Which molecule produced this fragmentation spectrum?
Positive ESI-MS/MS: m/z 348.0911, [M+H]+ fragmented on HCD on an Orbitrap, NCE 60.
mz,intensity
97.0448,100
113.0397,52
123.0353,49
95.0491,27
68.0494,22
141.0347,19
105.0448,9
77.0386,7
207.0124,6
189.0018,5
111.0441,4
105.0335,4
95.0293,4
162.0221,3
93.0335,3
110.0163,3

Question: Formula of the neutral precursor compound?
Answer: C14H18FNO6S
Question: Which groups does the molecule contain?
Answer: ester; methoxy; sulfonamide; benzene ring; pyrrolidine; aryl fluoride
Question: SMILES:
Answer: O=C(OC)C1CC(OC)CN1S(=O)(=O)c1cc(F)ccc1OC
